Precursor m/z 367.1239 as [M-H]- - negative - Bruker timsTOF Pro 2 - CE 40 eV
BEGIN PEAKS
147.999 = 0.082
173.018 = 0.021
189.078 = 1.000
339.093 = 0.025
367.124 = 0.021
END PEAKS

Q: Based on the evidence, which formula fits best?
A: C19H20N4O2S
Q: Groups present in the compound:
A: amide; benzene ring; pyrazole; thiazole
Q: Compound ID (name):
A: 3-cyclopropyl-N-[4-(2-ethoxyphenyl)-1,3-thiazol-2-yl]-1-methyl-1H-pyrazole-4-carboxamide
Q: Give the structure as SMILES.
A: CCOc1ccccc1-c1csc(NC(=O)c2cn(C)nc2C2CC2)n1
